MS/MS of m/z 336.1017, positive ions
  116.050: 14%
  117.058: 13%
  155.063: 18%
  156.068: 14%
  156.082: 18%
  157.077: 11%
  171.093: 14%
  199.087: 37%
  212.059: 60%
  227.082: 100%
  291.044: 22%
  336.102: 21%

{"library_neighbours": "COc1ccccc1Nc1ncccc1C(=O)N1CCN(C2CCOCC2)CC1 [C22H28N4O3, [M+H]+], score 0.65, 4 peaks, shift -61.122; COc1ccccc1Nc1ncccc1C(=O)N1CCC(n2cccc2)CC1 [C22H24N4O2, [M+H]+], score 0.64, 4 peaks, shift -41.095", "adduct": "[M+H]+", "candidate_formulas": "C15H17N3O4S (+1.3 ppm), C15H17F4NOS (-6.8 ppm), C14H20Cl2FN3O (-6.9 ppm); 75 CHNOPSFCl formulas within 10 ppm", "formula": "C15H17N3O4S", "precursor_ion": "C15H18N3O4S+", "fragments": "291.044 C13H11N2O4S+, 227.082 C13H11N2O2+, 212.059 C12H8N2O2+, 199.087 C12H11N2O+, 171.093 C11H11N2+, 155.063 C7H11N2S+, 117.058 C8H7N+, 116.050 C8H6N+", "neutral_losses": "C2H7N (dimethylamine or ethylamine) to 291.044", "smiles": "CCNS(=O)(=O)c1ccc2c(c1)N(C(=O)c1cc(C)on1)CC2", "name": "N-ethyl-1-(5-methyl-1,2-oxazole-3-carbonyl)-2,3-dihydro-1H-indole-6-sulfonamide", "instrument": "Bruker timsTOF Pro 2", "collision_energy": "stepped 20/40/60 eV", "ccs": "180.2"}
